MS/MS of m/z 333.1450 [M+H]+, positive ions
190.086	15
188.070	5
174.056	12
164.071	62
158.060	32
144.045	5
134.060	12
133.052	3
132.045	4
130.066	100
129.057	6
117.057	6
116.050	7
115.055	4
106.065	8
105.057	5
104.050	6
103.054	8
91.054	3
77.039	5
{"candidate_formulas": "C17H20N2O5 (+1.5 ppm), C20H25ClS (+3.5 ppm), C16H25ClO5 (-4.0 ppm); 60 CHNOPSFCl formulas within 10 ppm", "formula": "C17H20N2O5", "rdbe": "9", "smiles": "COC(=O)c1ccc2c(c1)CCC(NC(=O)OCC1CC1)C(=O)N2", "instrument": "Bruker timsTOF Pro 2", "collision_energy": "60 eV", "ccs": "182.3"}
